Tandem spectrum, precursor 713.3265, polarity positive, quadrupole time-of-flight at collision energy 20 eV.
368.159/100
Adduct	[2M+Na]+
Formula	C18H23N3O4
Fragments	368.159 C18H23N3NaO4+
